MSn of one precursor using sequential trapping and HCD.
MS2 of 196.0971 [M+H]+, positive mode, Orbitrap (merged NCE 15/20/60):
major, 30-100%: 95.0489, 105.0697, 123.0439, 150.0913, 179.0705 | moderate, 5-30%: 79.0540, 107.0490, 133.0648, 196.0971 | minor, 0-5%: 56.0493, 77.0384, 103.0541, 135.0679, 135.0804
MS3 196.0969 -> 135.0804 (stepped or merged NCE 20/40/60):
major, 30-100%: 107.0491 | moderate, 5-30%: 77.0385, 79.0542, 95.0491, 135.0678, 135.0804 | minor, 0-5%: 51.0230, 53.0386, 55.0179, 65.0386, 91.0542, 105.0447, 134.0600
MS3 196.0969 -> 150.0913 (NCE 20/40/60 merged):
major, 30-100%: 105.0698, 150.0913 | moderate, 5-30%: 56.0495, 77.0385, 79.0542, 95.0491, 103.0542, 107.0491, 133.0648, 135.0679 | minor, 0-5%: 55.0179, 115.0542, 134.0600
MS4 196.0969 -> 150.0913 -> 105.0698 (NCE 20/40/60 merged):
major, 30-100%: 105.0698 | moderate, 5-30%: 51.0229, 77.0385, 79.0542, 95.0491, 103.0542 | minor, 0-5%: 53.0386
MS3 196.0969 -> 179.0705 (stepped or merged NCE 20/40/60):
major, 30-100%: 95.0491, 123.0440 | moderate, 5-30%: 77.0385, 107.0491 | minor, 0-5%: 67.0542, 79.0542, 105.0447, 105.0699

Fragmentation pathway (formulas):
C10H14NO3+ -(CH3NO2)-> C9H11O+
C10H14NO3+ -(CH2O2)-> C9H12NO+ -(CH3NO)-> C8H9+
C10H14NO3+ -(H3N)-> C10H11O3+
FORMULA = C10H13NO3
SMILES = CC(N)(Cc1ccc(O)cc1)C(=O)O
NAME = Metyrosine
